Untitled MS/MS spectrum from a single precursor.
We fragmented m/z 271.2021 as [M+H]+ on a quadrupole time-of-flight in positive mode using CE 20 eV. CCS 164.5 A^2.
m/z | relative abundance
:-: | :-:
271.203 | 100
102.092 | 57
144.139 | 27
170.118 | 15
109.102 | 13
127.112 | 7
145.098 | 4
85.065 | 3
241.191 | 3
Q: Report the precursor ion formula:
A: C14H27N2O3+
Q: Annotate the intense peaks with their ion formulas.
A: 170.118 C9H16NO2+; 144.139 C8H18NO+; 127.112 C8H15O+; 109.102 C8H13+; 102.092 C5H12NO+
Q: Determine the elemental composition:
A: C14H26N2O3
Q: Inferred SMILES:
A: CC(C)C1OCCC1CNC(=O)NCC1CCOC1
Q: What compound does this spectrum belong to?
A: 1-[(oxolan-3-yl)methyl]-3-{[(2R,3R)-2-(propan-2-yl)oxolan-3-yl]methyl}urea
